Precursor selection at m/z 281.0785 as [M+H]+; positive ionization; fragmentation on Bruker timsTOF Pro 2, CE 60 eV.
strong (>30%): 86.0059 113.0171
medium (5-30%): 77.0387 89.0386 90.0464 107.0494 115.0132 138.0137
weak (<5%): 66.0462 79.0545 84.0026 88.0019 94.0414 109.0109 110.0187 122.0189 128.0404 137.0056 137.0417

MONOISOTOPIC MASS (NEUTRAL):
280.0704
Assign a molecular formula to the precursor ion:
C13H17N2OS2+
Key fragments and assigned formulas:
138.0137 C7H6OS+, 128.0404 C5H8N2S+, 113.0171 C4H5N2S+, 110.0187 C6H6S+, 90.0464 C7H6+, 89.0386 C7H5+, 86.0059 C3H4NS+, 77.0387 C6H5+
Note: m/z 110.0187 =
C6H6S+
Product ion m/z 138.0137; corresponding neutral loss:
C6H11N2S
Substructure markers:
77.0387 = phenyl
Best-fit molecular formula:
C13H16N2OS2
What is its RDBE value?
7
Key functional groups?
aniline nitrogen; benzene ring; thiazole
Output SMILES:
CCc1cnc(NCc2ccc(S(C)=O)cc2)s1
